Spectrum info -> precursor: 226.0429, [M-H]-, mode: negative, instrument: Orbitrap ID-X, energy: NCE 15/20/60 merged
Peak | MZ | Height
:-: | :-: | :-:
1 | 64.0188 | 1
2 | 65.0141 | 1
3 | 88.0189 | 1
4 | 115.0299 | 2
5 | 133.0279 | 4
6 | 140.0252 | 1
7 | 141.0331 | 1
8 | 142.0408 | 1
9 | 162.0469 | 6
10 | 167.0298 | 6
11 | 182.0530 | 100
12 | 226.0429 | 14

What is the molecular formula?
C9H7F2N3O2
Main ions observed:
182.0530 C8H6F2N3-; 167.0298 C7H3F2N3-; 162.0469 C8H5FN3-
Neutral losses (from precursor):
CO2 (carbon dioxide) to 182.0530
Propose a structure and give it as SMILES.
Cn1ncc2nc(C(F)F)c(C(=O)O)cc21
